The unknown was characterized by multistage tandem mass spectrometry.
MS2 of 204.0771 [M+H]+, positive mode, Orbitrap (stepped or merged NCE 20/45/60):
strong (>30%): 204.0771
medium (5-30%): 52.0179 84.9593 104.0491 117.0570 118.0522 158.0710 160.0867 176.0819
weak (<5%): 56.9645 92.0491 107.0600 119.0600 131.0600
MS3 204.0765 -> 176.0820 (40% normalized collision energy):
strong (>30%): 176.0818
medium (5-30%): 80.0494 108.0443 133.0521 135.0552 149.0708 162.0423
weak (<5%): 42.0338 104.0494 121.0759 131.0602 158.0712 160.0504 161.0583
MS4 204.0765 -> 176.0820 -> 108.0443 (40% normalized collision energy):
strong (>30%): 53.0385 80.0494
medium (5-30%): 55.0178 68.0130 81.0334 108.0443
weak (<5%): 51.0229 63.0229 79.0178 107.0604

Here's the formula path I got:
C10H10N3O2+ -(CO)-> C9H10N3O+ -(C3H4N2)-> C6H6NO+
{"formula": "C10H9N3O2", "name": "5-(1-methyl-1H-pyrazol-4-yl)pyridine-3-carboxylic acid", "smiles": "Cn1cc(-c2cncc(C(=O)O)c2)cn1"}
